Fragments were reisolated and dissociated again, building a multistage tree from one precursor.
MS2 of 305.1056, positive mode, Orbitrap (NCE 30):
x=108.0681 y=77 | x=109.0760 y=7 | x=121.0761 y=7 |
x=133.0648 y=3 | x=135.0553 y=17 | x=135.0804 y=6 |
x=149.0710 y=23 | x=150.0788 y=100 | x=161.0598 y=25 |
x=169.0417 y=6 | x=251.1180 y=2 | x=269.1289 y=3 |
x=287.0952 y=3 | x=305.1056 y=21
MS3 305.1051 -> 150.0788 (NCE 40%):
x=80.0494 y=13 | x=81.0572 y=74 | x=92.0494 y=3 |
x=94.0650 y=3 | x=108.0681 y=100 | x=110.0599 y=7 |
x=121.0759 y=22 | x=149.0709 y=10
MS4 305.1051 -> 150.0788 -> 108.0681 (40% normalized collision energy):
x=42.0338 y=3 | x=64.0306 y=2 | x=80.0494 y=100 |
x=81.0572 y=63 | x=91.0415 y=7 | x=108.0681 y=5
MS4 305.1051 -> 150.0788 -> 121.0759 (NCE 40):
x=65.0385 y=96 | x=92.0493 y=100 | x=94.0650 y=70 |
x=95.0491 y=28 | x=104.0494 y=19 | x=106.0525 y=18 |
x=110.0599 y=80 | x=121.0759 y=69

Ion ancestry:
C16H18ClN2O2+ -(C8H8ClO)-> C8H10N2O+ -(C2H2O)-> C6H8N2+
C16H18ClN2O2+ -(C8H8ClO)-> C8H10N2O+ -(CHO)-> C7H9N2+
{"adduct": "[M+H]+", "formula": "C16H17ClN2O2", "smiles": "Cc1cc(C)c(OCC(=O)Nc2cccc(C)n2)c(Cl)c1"}
